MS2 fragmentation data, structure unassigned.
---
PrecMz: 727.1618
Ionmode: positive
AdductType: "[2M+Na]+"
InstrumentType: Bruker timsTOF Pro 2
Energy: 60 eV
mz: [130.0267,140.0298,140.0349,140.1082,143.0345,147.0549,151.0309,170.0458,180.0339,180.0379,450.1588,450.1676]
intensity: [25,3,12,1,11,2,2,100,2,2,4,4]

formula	C15H12N8OS
smiles	COc1ccccc1-n1nnnc1Sc1nnnn1-c1ccccc1
name	1-(2-methoxyphenyl)-5-[(1-phenyl-1H-1,2,3,4-tetrazol-5-yl)sulfanyl]-1H-1,2,3,4-tetrazole
